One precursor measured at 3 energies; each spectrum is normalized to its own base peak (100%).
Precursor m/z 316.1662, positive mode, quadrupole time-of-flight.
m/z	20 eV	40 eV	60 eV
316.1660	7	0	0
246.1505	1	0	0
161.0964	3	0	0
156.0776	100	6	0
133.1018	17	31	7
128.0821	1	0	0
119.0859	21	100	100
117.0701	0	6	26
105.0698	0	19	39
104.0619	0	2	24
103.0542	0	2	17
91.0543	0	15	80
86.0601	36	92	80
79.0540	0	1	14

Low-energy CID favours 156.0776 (C6H10N3O2+), whereas high-energy CID favours 119.0859 (C9H11+).
Adduct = [M+H]+
Formula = C17H21N3O3
Smiles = O1CCN(C(=O)CCc2ccc(CC)cc2)C(c2ncon2)C1
